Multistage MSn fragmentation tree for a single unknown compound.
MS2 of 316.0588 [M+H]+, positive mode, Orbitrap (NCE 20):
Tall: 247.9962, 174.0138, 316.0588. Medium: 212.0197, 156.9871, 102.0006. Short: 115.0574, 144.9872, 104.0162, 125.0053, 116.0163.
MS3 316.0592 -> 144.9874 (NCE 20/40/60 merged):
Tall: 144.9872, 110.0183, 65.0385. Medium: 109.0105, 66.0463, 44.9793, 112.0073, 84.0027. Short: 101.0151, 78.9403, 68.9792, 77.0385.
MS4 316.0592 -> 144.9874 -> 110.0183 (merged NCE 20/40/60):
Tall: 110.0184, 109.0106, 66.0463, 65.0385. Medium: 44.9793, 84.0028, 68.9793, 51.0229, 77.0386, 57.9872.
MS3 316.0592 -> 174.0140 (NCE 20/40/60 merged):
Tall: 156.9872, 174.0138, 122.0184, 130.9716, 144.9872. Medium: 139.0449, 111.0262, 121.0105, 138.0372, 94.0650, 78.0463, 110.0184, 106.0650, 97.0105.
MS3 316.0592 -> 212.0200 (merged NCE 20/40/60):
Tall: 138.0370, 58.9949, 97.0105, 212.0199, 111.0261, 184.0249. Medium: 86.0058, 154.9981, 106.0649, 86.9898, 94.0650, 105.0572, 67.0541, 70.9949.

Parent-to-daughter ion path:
C14H19ClNOS2+ -(C8H13NOS)-> C6H6ClS+ -(Cl)-> C6H6S+
C14H19ClNOS2+ -(C7H10OS)-> C7H9ClNS+
C14H19ClNOS2+ -(C5H9Cl)-> C9H10NOS2+
formula	C14H18ClNOS2
smiles	C1CCC(SCC(=O)N2CCc3sc(Cl)cc3C2)C1
